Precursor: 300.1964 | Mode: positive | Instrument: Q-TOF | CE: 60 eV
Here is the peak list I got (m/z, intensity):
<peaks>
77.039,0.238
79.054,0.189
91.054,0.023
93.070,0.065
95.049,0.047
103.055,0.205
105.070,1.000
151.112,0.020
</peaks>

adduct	[M+H]+
formula	C19H25NO2
smiles	Cc1ccccc1CNC(=O)C12CC3CC(CC(O)(C3)C1)C2
